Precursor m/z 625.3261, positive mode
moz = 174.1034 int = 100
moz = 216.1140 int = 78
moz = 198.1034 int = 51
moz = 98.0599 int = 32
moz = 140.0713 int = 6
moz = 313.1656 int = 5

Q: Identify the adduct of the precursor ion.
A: [2M+H]+
Q: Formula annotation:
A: C17H20N4O2
Q: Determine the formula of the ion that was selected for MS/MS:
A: C34H41N8O4+
Q: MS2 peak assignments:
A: 313.1656 C17H21N4O2+, 216.1140 C12H14N3O+, 198.1034 C12H12N3+, 174.1034 C10H12N3+, 140.0713 C7H10NO2+, 98.0599 C5H8NO+
Q: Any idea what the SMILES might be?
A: Cc1ccc(-n2ccc(NC(=O)CC3CCCC(=O)N3)n2)cc1
Q: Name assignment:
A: N-[1-(4-methylphenyl)-1H-pyrazol-3-yl]-2-(6-oxopiperidin-2-yl)acetamide
Q: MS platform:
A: Bruker timsTOF Pro 2
Q: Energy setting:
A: 60 eV
Q: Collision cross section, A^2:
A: 244.7
